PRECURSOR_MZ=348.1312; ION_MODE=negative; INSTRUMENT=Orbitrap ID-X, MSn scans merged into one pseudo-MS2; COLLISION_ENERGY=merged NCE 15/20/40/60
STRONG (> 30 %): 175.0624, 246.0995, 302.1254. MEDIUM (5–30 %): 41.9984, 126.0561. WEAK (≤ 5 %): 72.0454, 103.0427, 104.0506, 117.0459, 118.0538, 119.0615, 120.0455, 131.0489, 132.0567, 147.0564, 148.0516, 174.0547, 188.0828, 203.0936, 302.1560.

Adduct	[M+HCOO]-
Neutral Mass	303.1331
Precursor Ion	C15H18N5O5-
Fragments	302.1254 C14H16N5O3-, 246.0995 C11H12N5O2-, 175.0624 C8H7N4O-, 132.0567 C7H6N3-, 126.0561 C6H8NO2-, 41.9984 CNO-
Neutral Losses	CH2O2 (formic acid from the adduct) to 302.1254
Formula	C14H17N5O3
Rdbe	9
Smiles	CCC(=O)NC(C)C(=O)Nc1cccc(-c2n[nH]c(=O)[nH]2)c1
